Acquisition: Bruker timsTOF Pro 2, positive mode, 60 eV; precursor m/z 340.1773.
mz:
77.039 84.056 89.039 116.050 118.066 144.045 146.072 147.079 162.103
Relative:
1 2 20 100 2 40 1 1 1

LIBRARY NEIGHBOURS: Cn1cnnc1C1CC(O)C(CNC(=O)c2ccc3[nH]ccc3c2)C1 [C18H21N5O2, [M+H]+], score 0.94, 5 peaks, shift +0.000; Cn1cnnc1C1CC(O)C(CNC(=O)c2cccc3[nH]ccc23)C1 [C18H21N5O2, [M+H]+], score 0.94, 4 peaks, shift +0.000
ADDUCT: [M+H]+
NEUTRAL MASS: 339.1695
FORMULA: C18H21N5O2
PRECURSOR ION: C18H22N5O2+
FRAGMENTS: 144.045 C9H6NO+, 116.050 C8H6N+
RDBE: 11
SMILES: Cn1cnnc1C1CC(O)C(CNC(=O)c2cc3ccccn3c2)C1
